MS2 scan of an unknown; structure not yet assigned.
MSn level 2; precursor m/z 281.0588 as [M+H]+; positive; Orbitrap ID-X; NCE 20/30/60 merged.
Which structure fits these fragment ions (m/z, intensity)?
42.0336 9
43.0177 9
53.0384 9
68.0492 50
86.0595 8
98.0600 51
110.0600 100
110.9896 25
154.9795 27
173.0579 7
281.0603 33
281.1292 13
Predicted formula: C12H12N2O4S
Compound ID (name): 5-{[(3,5-dimethyl-1,2-oxazol-4-yl)methyl]carbamoyl}thiophene-2-carboxylic acid
Give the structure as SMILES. Cc1noc(C)c1CNC(=O)c1ccc(C(=O)O)s1
